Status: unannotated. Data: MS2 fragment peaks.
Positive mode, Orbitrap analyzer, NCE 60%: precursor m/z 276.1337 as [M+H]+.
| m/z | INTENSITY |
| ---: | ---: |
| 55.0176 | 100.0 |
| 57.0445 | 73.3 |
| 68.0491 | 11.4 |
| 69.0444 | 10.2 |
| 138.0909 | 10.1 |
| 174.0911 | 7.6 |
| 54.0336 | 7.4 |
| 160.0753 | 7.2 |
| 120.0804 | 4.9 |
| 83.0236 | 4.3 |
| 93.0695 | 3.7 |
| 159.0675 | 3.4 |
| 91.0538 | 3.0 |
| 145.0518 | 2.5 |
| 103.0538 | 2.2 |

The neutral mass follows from [M+H]+ as 276.1337 - 1.0073 = 275.1264 Da.
Searched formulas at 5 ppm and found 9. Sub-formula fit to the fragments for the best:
C9H18ClN7O +1.0 ppm, 94%
C12H19F2N3S -1.3 ppm, 46%
C8H18N7O2P +1.7 ppm, 100%
C14H17N3O3 -2.1 ppm, 100%
Fragment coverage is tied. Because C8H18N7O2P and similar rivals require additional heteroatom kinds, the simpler C14H17N3O3 is chosen (-2.1 ppm; RDBE 8).
Reading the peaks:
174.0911 C11H12NO+, loss of C3H6N2O2
160.0753 C10H10NO+, loss of C4H8N2O2
138.0909 C8H12NO+, loss of C6H6N2O2
69.0444 C3H5N2+, loss of C11H13NO3
57.0445 C2H5N2+, loss of C12H13NO3
55.0176 C3H3O+, loss of C11H15N3O2
54.0336 C3H4N+, loss of C11H14N2O3
Likely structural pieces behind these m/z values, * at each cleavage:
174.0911 *CCC(=O)Nc1cc(CC)ccc1*
160.0753 *CC(=O)Nc1cc(CC)ccc1*
138.0909 *Nc1cc(CC)ccc1O
55.0176 *CCC(*)=O
Correct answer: CCc1ccc(O)c(NC(=O)CCc2nc(C)no2)c1 with formula C14H17N3O3
